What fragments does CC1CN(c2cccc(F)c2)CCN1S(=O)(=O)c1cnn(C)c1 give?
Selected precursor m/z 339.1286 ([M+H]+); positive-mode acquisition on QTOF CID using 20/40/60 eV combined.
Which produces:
big peaks (over 30%): 138.0719 [C8H9FN+]. mid-size peaks (5 to 30%): 194.1217	339.1288 [C15H20FN4O2S+]. small peaks (up to 5%): 152.0873 [C9H11FN+]	193.1139 [C11H14FN2+].
CCS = 176.1
